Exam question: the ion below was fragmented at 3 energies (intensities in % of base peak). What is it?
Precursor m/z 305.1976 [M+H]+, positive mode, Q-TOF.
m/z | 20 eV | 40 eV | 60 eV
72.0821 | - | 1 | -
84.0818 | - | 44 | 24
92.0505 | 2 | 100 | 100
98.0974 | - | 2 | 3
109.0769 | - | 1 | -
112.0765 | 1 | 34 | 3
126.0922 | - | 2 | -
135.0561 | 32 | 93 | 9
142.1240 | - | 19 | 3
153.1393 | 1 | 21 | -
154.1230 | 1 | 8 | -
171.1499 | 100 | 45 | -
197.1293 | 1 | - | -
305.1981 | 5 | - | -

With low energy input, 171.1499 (C9H19N2O+) is the prominent product ion; with high energy input, 92.0505 (C6H6N+) is.
fragments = 171.1499 C9H19N2O+; 153.1393 C9H17N2+; 142.1240 C8H16NO+; 135.0561 C7H7N2O+; 112.0765 C6H10NO+; 92.0505 C6H6N+; 84.0818 C5H10N+
formula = C16H24N4O2
smiles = CCCNC(=O)C1CCCN(C(=O)NCc2ccccn2)C1
